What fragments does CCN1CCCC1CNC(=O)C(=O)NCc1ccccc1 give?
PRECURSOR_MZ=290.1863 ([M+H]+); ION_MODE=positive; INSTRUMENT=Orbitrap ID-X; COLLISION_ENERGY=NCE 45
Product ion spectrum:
strong (>30%): 112.112 [C7H14N+] 155.118 [C8H15N2O+] 91.054 [C7H7+]
medium (5-30%): 127.086 [C6H11N2O+] 84.080 [C5H10N+] 98.096 [C6H12N+] 58.065 [C3H8N+]
weak (<5%): 290.188 110.096 [C7H12N+] 56.049 [C3H6N+] 153.102 [C8H13N2O+] 67.054 [C5H7+]
